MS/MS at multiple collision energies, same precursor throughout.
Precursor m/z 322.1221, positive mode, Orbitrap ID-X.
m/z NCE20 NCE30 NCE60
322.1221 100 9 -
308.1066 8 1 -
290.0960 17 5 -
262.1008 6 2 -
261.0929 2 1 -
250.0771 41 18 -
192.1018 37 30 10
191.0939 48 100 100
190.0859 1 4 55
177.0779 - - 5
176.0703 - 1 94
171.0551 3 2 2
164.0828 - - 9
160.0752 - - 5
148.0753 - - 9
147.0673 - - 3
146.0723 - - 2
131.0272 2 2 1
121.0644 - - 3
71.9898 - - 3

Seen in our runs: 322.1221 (C15H20N3O3S+) tops the low-energy scan, 191.0939 (C11H13NO2+) tops the high-energy scan.
Adduct: [M+H]+
Formula: C15H19N3O3S
Smiles: COCc1nsc(N2CCc3cc(OC)c(OC)cc3C2)n1
Name: 6,7-dimethoxy-2-[3-(methoxymethyl)-1,2,4-thiadiazol-5-yl]-1,2,3,4-tetrahydroisoquinoline
